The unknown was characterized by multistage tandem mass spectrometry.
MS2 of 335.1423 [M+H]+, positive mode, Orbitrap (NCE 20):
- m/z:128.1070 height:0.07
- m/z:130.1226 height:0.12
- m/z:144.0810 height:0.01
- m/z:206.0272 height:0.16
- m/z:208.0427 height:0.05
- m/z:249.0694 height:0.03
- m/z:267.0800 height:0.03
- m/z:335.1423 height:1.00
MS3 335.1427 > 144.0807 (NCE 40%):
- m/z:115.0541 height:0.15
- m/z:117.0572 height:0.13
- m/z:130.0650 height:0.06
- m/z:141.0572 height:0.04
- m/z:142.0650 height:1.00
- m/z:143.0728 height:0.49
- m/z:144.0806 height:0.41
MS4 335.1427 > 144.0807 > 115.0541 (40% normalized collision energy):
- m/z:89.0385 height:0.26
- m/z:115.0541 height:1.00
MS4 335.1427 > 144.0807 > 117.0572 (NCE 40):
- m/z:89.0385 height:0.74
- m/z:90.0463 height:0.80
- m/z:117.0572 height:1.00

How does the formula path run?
C17H23N2O3S+ -(C7H13NO3S)-> C10H10N+ -(CH3N)-> C9H7+
C17H23N2O3S+ -(C7H13NO3S)-> C10H10N+ -(C2H3)-> C8H7N+
{"formula": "C17H22N2O3S", "smiles": "CCC1(C)COCCN1S(=O)(=O)c1c(C)ccc2ncccc12", "name": "5-[(3-ethyl-3-methylmorpholin-4-yl)sulfonyl]-6-methylquinoline"}
